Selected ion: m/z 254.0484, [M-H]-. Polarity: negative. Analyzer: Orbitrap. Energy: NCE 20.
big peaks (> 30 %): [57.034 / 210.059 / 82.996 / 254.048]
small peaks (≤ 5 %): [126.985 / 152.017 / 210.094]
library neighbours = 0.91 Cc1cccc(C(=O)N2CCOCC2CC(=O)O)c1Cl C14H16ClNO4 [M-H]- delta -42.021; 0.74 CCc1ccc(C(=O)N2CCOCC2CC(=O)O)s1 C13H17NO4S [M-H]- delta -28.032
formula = C11H13NO4S
precursor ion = C11H12NO4S-
fragments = 210.059 C10H12NO2S-; 82.996 C4H3S-; 57.034 C3H5O-
neutral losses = CO2 (carbon dioxide) to 210.059
smiles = O=C(O)CC1COCCN1C(=O)c1cccs1
